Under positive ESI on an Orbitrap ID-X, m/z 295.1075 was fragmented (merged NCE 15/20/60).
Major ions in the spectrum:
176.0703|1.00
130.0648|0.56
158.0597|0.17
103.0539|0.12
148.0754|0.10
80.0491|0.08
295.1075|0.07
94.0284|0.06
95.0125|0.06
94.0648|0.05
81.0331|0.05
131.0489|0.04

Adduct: [M+H-H2O]+
Candidate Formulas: C17H16N2O4 (-0.7 ppm), C12H16F4N2O3 (+3.5 ppm), C10H13F5N6 (-4.5 ppm), C18H12N6 (-5.0 ppm); 27 CHNOPSFCl formulas within 5 ppm
Formula: C17H16N2O4
Fragments: 176.0703 C10H10NO2+, 158.0597 C10H8NO+, 148.0754 C9H10NO+, 130.0648 C9H8N+, 103.0539 C8H7+, 95.0125 C5H3O2+, 94.0284 C5H4NO+, 80.0491 C5H6N+
Smiles: c1ccccc1NC(=O)NCC(O)c1ccc(-c2ccco2)o1
